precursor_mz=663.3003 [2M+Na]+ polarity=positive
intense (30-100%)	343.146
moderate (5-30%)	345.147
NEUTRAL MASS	320.1558
FORMULA	C17H24N2O2S
INSTRUMENT	Bruker timsTOF Pro 2
COLLISION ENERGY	stepped 20/40/60 eV
CCS	260.3
